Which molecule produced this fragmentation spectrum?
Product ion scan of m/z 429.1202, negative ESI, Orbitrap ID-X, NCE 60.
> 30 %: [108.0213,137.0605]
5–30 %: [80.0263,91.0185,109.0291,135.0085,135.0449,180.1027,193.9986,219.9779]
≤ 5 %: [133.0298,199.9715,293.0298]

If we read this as [M-H]-, the neutral should be 429.1202 + 1.0073 = 430.1275 Da.
Of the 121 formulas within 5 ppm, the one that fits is C20H22ClF3N2O3 (+0.9 ppm, RDBE 9).
Here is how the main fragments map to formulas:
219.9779 C8H2ClF3NO-, loss of C12H19NO2
193.9986 C7H4ClF3N-, loss of C13H17NO3
180.1027 C10H14NO2-, loss of C10H7ClF3NO
137.0605 C8H9O2-, loss of C12H12ClF3N2O
135.0449 C8H7O2-, loss of C12H14ClF3N2O
Formula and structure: C20H22ClF3N2O3; CCOc1cccc(OCCN(C)C)c1C(=O)Nc1ccc(Cl)c(C(F)(F)F)c1
